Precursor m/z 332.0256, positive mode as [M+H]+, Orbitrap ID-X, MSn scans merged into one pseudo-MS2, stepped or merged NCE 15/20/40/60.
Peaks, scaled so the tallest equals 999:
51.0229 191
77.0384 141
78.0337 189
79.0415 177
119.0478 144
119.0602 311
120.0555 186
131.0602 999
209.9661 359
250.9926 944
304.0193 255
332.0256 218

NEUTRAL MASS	331.0181
PRECURSOR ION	C12H11BrN7+
FRAGMENTS	79.0415 C5H5N+, 78.0337 C5H4N+
FORMULA	C12H10BrN7
RDBE	11
GROUPS	pyridine, pyrimidine, aryl bromide
SMILES	Brc1cnc(NCc2cn(-c3ccncc3)nn2)nc1
